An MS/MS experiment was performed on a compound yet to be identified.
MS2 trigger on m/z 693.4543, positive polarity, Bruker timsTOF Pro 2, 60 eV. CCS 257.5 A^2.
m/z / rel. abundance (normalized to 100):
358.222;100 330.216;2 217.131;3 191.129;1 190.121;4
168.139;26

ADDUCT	[2M+Na]+
FORMULA	C17H29N5O2
SMILES	C1CCC2(CCCN(Cc3nnnn3CC3CCOCC3)C2)OC1
